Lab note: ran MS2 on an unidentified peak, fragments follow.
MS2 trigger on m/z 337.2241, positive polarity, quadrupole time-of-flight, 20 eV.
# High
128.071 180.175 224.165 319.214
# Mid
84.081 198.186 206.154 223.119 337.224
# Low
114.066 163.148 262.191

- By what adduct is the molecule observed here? [M+H]+
- Exact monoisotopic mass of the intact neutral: 336.2161
- Observed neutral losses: H2O (water) to 319.214
- Chemical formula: C17H28N4O3
- Detected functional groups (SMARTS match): alcohol, urea, piperidine
- 2D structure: Cc1nonc1CNC(=O)N1CCCCC1C1CC(C)CCC1O
